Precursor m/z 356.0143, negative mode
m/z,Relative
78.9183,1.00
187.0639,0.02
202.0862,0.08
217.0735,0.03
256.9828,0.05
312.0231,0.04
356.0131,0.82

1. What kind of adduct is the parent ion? [M-H]-
2. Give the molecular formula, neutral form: C14H16BrNO5
3. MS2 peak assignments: 312.0231 C13H15BrNO3-, 256.9828 C10H10BrO3-, 217.0735 C12H11NO3-, 202.0862 C12H12NO2-, 78.9183 Br-
4. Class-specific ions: 78.9183 = bromide
5. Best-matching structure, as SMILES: COc1cc(C(=O)N(CC(=O)O)C2CC2)cc(OC)c1Br
6. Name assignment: 2-[1-(4-bromo-3,5-dimethoxyphenyl)-N-cyclopropylformamido]acetic acid
7. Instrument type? Bruker timsTOF Pro 2
8. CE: stepped 20/40/60 eV
9. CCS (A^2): 175.0
